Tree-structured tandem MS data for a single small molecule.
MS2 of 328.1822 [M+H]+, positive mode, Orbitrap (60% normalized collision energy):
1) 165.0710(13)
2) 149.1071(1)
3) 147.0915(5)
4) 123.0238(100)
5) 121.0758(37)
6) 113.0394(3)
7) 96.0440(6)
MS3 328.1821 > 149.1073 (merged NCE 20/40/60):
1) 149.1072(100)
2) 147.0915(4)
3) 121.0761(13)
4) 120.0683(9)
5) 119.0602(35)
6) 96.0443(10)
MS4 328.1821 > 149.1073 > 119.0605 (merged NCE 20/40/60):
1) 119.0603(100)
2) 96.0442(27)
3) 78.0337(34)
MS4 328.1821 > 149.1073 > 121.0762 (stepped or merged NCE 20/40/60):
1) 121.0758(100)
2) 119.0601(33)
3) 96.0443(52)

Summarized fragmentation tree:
C19H23FN3O+ -(C10H10FNO)-> C9H13N2+ -(C2H6)-> C7H7N2+
C19H23FN3O+ -(C10H10FNO)-> C9H13N2+ -(C2H4)-> C7H9N2+
Which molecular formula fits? C19H22FN3O
Q: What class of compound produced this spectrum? Carbonyl compounds
Canonical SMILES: O=C(CCCN1CCN(c2ccccn2)CC1)c1ccc(F)cc1
Compound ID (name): Azaperone
